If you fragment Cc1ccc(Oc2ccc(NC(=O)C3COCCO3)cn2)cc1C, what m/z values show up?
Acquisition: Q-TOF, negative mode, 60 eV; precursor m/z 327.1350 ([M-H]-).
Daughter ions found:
- LARGE (over 30%): 108.033 [C5H4N2O-], 135.019 [C6H3N2O2-]
- MEDIUM (5 to 30%): 213.107, 135.024, 135.040, 121.065 [C8H9O-]
